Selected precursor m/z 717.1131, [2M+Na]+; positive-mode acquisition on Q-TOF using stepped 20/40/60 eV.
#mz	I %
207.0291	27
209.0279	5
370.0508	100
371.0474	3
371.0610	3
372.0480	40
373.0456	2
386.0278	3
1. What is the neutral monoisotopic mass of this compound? 347.0608
2. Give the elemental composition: C15H14ClN5OS
3. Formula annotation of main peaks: 207.0291 C8H9ClN2NaO+
4. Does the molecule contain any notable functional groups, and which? amide; aniline nitrogen; benzene ring; thiophene; aryl chloride
5. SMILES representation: CC(=O)Nc1ccc(Cl)c(NCc2nc(-c3cccs3)n[nH]2)c1
